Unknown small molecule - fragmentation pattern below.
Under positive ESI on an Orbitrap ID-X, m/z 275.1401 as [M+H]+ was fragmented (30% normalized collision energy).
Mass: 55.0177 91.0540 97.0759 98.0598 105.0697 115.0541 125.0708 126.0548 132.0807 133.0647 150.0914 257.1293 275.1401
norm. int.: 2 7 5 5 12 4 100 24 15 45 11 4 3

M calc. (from [M+H]+): 275.1401 - 1.0073 = 274.1328 Da
9 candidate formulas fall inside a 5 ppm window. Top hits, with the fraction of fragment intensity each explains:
C12H19FN2O4 -0.2 ppm, 73%
C8H18N8OS +1.4 ppm, 58%
C15H18N2O3 +3.9 ppm, 98%
C13H20F2N2S +4.7 ppm, 17%
Since C15H18N2O3 explains more fragment intensity than any rival, it was chosen (+3.9 ppm, RDBE 8).
Assign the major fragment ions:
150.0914 C9H12NO+, loss of C6H7NO2
133.0647 C9H9O+, loss of C6H10N2O2
132.0807 C9H10N+, loss of C6H9NO3
126.0548 C6H8NO2+, loss of C9H11NO
125.0708 C6H9N2O+, loss of C9H10O2
105.0697 C8H9+, loss of C7H10N2O3
91.0540 C7H7+, loss of C8H12N2O3
Annotation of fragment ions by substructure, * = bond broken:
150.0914 *NC1(c2ccccc2)COC1
133.0647 *C1(c2ccccc2)COC1
126.0548 *C(=O)CC1CCNC1=O
Correct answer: C(=O)(CC1CCNC1=O)NC1(c2ccccc2)COC1 with formula C15H18N2O3
